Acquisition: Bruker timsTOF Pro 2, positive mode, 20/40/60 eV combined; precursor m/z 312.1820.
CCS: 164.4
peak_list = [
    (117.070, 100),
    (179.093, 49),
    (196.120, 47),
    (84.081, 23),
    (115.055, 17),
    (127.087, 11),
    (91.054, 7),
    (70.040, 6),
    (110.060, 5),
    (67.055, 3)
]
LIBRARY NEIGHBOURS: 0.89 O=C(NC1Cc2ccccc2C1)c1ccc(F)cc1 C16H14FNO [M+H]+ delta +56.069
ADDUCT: [M+H]+
NEUTRAL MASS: 311.1746
CANDIDATE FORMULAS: C17H21N5O (+0.4 ppm), C17H29NS2 (+1.9 ppm), C10H26N5O4P (+8.0 ppm), C17H26FNOS (+9.0 ppm); 20 CHNOPSFCl formulas within 10 ppm
FORMULA: C17H21N5O
FRAGMENTS: 196.120 C8H14N5O+, 179.093 C8H11N4O+, 117.070 C9H9+
GROUPS: urea; benzene ring; piperidine
SMILES: O=C(NC1CCc2ccccc21)N1CCC(n2cncn2)CC1
